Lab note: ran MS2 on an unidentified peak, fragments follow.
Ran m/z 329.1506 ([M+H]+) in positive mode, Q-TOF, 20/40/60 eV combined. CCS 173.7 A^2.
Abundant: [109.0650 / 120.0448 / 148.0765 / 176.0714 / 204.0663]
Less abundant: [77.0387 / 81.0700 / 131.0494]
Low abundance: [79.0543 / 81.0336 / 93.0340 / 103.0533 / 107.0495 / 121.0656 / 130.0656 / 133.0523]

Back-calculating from [M+H]+, 329.1506 - 1.0073 yields a neutral mass of 328.1433 Da.
Mass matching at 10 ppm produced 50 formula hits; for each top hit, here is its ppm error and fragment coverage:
C11H20N8O2S +1.0 ppm, 99%
C18H20N2O4 +3.1 ppm, 99%
C13H21ClN6O2 +5.7 ppm, 99%
Candidate C18H20N2O4 preferred (+3.1 ppm, RDBE 10); candidates such as C11H20N8O2S achieve the same coverage only with more heteroatom kinds.
Consistent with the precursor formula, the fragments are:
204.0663 C11H10NO3+, loss of C7H11NO
176.0714 C10H10NO2+, loss of C8H11NO2
148.0765 C9H10NO+, loss of C9H11NO3
120.0448 C7H6NO+, loss of C11H15NO3
109.0650 C7H9O+, loss of C11H12N2O3
81.0700 C6H9+, loss of C12H12N2O4
77.0387 C6H5+, loss of C12H16N2O4; phenyl
Which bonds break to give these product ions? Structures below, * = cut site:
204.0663 *C(=O)CN1C(=O)C(C)Oc2ccccc21
176.0714 *CN1C(=O)C(C)Oc2ccccc21
109.0650 *C(C)Cc1ccco1
77.0387 *c1ccccc1*
So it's CC(Cc1ccco1)NC(=O)CN1C(=O)C(C)Oc2ccccc21, which fits C18H20N2O4.
